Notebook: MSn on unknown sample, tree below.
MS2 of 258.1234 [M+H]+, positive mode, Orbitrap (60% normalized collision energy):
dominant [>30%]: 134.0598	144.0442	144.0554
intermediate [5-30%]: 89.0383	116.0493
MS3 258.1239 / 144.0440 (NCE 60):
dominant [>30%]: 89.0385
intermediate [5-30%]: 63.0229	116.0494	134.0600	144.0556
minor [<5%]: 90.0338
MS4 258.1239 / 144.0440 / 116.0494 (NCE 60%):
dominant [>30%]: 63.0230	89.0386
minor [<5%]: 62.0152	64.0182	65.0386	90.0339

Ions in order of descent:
C14H16N3O2+, minus C5H10N2O gives C9H6NO+, minus CO gives C8H6N+
Determine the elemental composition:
C14H15N3O2
What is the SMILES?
NC(=O)C1CCN(C(=O)c2ccc3[nH]ccc3c2)C1
